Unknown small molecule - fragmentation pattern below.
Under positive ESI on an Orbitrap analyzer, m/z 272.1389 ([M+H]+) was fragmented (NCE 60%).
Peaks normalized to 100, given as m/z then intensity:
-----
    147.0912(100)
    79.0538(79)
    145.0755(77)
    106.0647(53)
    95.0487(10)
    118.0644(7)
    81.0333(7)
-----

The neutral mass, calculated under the [M+H]+ assumption, is 272.1389 - 1.0073 = 271.1316 Da.
Exam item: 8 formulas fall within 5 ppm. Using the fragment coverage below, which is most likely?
C10H18ClN7 +1.5 ppm, 72%
C15H17N3O2 -1.7 ppm, 100%
C8H14FN9O +4.0 ppm, 100%
C8H17N9S -4.2 ppm, 42%
Fragment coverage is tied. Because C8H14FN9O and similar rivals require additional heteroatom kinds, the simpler C15H17N3O2 is chosen (-1.7 ppm; RDBE 9).
Taking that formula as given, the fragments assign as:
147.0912 C9H11N2+, loss of C6H7NO2
145.0755 C9H9N2+, loss of C6H9NO2
118.0644 C8H8N+, loss of C7H10N2O2
106.0647 C7H8N+, loss of C8H10N2O2
95.0487 C6H7O+, loss of C9H11N3O
Here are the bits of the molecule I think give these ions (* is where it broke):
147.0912 *C1CCCc2nc(C)ncc21
145.0755 *C1CCCc2nc(C)ncc21
In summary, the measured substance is Cc1ncc2c(n1)CCCC2NC(=O)Cc1ccco1, of composition C15H17N3O2.
Without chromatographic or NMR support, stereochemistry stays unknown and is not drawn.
